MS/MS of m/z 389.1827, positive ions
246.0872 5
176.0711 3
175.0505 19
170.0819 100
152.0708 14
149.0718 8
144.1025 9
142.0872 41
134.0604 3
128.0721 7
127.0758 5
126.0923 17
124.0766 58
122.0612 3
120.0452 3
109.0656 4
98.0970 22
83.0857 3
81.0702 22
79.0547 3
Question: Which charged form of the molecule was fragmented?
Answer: [M+H]+
Question: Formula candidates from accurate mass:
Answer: C10H26FN8O5P (+1.7 ppm), C19H24N4O5 (+1.9 ppm), C24H30Cl2 (+7.6 ppm); 100 CHNOPSFCl formulas within 10 ppm
Question: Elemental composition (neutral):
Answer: C19H24N4O5
Question: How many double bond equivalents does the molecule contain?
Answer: 10
Question: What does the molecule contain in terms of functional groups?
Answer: carboxylic acid, methoxy, urea, benzene ring, piperidine
Question: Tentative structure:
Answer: c1(-c2noc(C(C)NC(=O)N3CCC(C(=O)O)C(C)C3)n2)ccccc1OC
Question: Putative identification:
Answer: 1-({1-[3-(2-methoxyphenyl)-1,2,4-oxadiazol-5-yl]ethyl}carbamoyl)-3-methylpiperidine-4-carboxylic acid
Question: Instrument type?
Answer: Bruker timsTOF Pro 2
Question: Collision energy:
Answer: 40 eV
Question: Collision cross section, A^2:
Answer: 192.2
